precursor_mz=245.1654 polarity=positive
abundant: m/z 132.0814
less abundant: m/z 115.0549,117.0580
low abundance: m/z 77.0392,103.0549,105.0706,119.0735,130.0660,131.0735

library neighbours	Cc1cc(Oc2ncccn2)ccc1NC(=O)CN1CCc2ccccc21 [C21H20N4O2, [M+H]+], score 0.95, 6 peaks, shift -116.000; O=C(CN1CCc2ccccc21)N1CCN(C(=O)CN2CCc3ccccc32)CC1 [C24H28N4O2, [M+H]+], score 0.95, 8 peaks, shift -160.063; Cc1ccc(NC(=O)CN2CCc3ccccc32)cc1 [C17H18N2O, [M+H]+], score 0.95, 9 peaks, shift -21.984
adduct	[M+H]+
formula	C15H20N2O
fragments	132.0814 C9H10N+; 117.0580 C8H7N+; 115.0549 C9H7+
smiles	O=C(CN1CCc2ccccc21)NC1CCCC1
instrument	Bruker timsTOF Pro 2
collision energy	40 eV
ccs	162.3
